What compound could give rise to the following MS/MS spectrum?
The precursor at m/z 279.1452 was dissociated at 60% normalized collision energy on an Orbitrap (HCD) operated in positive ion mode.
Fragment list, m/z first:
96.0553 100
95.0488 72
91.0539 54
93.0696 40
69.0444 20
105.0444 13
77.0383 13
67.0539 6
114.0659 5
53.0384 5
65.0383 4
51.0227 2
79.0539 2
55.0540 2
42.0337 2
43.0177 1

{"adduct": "[M+H]+", "formula": "C13H18N4O3", "smiles": "C1CC2(C1)CC(C(=O)O)(C(=O)NCc1cnn(C)n1)C2"}
